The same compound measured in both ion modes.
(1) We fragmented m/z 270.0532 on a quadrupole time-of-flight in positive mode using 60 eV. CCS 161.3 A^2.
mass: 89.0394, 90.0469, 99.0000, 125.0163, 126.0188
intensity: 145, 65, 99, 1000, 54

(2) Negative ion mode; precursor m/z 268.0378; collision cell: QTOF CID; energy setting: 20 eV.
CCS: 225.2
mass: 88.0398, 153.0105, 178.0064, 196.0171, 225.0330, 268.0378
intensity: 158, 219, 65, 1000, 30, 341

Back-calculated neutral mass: 269.0459 from 270.0532 as [M+H]+, 269.0451 from 268.0378 as [M-H]-.
1. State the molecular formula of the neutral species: C12H12ClNO4
2. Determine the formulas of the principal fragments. from the [M+H]+ precursor, 125.0163 C7H6Cl+; 99.0000 C5H4Cl+; 90.0469 C7H6+; 89.0394 C7H5+
3. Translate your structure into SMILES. O=C(O)CCNC(=O)C1Cc2cc(Cl)ccc2O1
4. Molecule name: 3-[(5-chloro-2,3-dihydro-1-benzofuran-2-yl)formamido]propanoic acid
